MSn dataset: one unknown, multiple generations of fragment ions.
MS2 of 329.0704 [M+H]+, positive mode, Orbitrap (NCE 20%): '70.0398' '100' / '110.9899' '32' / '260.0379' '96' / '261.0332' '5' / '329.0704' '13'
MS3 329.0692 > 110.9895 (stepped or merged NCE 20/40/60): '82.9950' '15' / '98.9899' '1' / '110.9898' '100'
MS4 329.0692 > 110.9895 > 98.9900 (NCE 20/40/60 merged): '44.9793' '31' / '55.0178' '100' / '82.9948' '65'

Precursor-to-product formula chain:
C15H13N4O3S+ -(C10H10N4O2)-> C5H3OS+ -(C)-> C4H3OS+
Q: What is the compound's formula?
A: C15H12N4O3S
Q: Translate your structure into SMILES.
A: COc1cc(C=Nn2cnnc2)ccc1OC(=O)c1cccs1
